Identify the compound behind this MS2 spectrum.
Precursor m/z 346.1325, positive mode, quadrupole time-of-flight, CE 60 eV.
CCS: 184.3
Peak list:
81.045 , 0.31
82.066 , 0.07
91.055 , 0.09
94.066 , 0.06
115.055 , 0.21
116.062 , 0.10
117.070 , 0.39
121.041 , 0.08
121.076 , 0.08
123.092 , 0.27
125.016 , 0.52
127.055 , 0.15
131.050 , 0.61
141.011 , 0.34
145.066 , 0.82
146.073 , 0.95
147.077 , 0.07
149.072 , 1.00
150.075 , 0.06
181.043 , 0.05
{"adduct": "[M+H]+", "neutral_mass": "345.1244", "precursor_ion": "C18H21ClN3O2+", "fragments": "145.066 C10H9O+; 141.011 C7H6ClO+; 131.050 C9H7O+; 125.016 C7H6Cl+; 117.070 C9H9+", "diagnostic_ions": "125.016 = chlorobenzyl, 91.055 = benzyl/tropylium", "formula": "C18H20ClN3O2", "rdbe": "10", "groups": "amide; benzene ring; pyrazole; aryl chloride", "smiles": "O=C(NC1CCCOc2c(Cl)cccc21)c1cnn2c1CCCC2", "name": "N-(9-chloro-2,3,4,5-tetrahydro-1-benzoxepin-5-yl)-4H,5H,6H,7H-pyrazolo[1,5-a]pyridine-3-carboxamide"}
